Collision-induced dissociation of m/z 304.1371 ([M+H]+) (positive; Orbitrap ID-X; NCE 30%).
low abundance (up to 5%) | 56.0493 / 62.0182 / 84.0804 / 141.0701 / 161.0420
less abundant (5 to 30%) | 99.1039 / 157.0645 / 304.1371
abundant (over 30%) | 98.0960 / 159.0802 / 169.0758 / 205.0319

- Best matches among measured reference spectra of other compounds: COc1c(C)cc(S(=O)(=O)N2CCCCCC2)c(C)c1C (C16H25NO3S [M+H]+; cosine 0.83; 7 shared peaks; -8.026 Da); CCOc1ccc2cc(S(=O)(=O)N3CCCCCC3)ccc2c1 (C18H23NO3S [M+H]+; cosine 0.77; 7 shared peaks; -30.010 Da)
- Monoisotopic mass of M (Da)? 303.1293
- What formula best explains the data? C17H21NO2S
- Assign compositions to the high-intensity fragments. 205.0319 C11H9O2S+; 99.1039 C6H13N+; 98.0960 C6H12N+
- Which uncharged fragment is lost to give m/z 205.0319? C6H13N
- Structure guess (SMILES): Cc1ccc2cc(S(=O)(=O)N3CCC(C)CC3)ccc2c1
